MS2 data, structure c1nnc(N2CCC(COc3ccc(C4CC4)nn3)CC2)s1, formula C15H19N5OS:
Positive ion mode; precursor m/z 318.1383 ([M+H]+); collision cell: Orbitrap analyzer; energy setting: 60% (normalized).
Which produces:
|Ion m/z|Abund|annotation|
|---:|---:|---:|
|69.0696|12|C5H9+|
|81.0696|9|C6H9+|
|102.0117|5|C2H4N3S+|
|114.0118|62|C3H4N3S+|
|128.0274|9|C4H6N3S+|
|140.0275|4|C5H6N3S+|
|154.0431|6|C6H8N3S+|
|182.0746|100|C8H12N3S+|
